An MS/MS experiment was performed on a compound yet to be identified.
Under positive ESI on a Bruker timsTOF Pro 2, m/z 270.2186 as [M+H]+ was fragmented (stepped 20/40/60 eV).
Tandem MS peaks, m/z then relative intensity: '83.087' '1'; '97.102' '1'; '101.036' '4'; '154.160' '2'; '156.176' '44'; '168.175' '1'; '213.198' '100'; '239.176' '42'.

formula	C14H27N3O2
smiles	CCC1(CC)CCCN(C(=O)CNC(=O)NC)CC1
